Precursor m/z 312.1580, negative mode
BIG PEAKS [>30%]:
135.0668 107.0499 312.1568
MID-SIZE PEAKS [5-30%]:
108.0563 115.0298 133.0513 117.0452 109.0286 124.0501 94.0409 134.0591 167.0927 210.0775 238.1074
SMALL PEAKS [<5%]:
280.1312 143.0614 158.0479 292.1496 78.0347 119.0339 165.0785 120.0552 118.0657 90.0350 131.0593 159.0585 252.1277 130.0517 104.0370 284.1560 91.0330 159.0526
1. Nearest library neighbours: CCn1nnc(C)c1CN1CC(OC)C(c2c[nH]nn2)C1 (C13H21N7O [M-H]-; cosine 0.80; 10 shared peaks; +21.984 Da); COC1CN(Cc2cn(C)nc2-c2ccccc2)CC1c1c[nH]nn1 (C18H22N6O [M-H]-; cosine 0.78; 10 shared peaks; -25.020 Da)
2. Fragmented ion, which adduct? [M-H]-
3. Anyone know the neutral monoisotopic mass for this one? 313.1651
4. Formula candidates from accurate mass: C15H19N7O (+0.5 ppm), C13H28ClNO5 (-1.0 ppm), C12H25F2N3O2S (+5.5 ppm); 26 CHNOPSFCl formulas within 10 ppm
5. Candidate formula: C15H19N7O
6. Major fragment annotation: 135.0668 C6H7N4-; 115.0298 C7H3N2-; 108.0563 C5H6N3-
7. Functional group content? methoxy; tertiary amine; benzene ring; pyrrolidine
8. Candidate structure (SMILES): COC1CN(Cc2ccc3c(c2)nnn3C)CC1c1c[nH]nn1
9. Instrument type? Bruker timsTOF Pro 2
10. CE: 40 eV
11. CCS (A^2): 181.7
